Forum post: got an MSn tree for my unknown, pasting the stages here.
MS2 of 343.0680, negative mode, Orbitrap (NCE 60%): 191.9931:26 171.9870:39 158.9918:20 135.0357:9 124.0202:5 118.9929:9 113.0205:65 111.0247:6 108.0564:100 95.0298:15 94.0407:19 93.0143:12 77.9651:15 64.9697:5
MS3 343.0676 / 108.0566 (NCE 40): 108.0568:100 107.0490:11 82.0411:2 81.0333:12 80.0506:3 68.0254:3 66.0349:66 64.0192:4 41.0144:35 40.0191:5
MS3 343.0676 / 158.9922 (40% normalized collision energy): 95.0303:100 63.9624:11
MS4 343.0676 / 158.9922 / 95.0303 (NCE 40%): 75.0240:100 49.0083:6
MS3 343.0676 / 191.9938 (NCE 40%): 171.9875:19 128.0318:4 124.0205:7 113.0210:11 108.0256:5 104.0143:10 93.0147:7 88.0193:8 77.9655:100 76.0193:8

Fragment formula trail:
C13H13F2N4O3S-, minus C8H7F2NO3S gives C5H6N3-
C13H13F2N4O3S-, minus C7H9FN4O gives C6H4FO2S-, minus O2S gives C6H4F-
C13H13F2N4O3S-, minus C7H9N3O gives C6H4F2NO2S-
1. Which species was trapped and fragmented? [M-H]-
2. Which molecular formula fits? C13H14F2N4O3S
3. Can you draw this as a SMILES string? C(NS(=O)(=O)c1ccc(F)cc1F)C1CCC(c2ncn[nH]2)O1
